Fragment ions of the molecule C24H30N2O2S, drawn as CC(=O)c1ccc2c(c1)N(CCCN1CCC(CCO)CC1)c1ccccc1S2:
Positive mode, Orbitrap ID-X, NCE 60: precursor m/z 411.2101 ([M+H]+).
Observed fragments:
44.0495 16 C2H6N+
70.0651 18 C4H8N+
79.0542 3 C6H7+
81.0698 9 C6H9+
96.0808 10 C6H10N+
98.0965 3 C6H12N+
112.1121 9 C7H14N+
124.1121 9 C8H14N+
128.1070 3 C7H14NO+
142.1227 100 C8H16NO+
170.1540 32 C10H20NO+
212.0528 2 C13H10NS+
222.0914 10 C15H12NO+
239.0762 3 C15H13NS+
254.0632 7 C15H12NOS+
